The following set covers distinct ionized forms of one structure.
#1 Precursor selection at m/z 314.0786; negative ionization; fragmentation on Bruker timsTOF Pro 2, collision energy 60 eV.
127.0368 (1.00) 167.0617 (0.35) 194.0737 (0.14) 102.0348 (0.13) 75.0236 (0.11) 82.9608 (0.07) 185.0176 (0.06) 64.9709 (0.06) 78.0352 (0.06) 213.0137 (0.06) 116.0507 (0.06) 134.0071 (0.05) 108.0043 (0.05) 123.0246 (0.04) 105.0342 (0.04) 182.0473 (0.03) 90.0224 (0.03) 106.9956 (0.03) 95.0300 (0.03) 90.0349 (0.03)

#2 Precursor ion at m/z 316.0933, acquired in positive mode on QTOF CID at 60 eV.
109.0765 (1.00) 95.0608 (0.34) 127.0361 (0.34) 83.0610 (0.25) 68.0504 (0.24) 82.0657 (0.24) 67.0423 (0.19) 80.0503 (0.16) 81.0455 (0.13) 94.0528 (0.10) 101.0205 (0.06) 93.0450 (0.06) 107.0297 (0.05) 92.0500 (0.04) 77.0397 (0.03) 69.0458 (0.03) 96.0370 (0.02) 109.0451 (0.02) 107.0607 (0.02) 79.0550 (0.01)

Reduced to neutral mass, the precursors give 315.0859 from 314.0786 as [M-H]-; 315.0860 from 316.0933 as [M+H]+.
{"formula": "C13H15F2N3O2S", "fragments": "from the [M-H]- precursor, 134.0071 C7H4NS-, 127.0368 C7H5F2-, 78.0352 C5H4N-, 75.0236 C6H3-, 64.9709 HO2S-", "smiles": "Cn1cc(CCNS(=O)(=O)c2ccccc2C(F)F)cn1"}
